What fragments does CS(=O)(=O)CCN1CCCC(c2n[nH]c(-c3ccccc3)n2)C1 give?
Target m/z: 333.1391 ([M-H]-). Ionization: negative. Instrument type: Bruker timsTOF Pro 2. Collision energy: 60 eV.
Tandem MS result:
       m/z     height        ion
--------------------------------
    81.032         31
    93.001        100   C2H5O2S-
   157.065         12
   170.067         23
   170.074         40   C10H8N3-
   227.128         74  C13H15N4-
